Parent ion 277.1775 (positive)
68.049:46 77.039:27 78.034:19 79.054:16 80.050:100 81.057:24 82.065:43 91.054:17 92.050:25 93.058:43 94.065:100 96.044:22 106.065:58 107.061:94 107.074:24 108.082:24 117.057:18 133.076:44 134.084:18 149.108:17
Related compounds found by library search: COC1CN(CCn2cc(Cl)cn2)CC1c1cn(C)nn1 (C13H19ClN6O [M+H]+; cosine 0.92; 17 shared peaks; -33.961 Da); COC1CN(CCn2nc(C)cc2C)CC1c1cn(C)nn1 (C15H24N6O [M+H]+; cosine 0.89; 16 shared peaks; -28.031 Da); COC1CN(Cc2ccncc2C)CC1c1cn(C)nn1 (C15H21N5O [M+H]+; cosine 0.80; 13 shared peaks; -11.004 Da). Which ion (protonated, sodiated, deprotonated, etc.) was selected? [M+H]+. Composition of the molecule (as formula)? C13H20N6O. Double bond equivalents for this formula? 7. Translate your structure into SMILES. COC1CN(CCn2cccn2)CC1c1cn(C)nn1. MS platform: Bruker timsTOF Pro 2. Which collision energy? 60 eV. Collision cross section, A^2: 160.9.
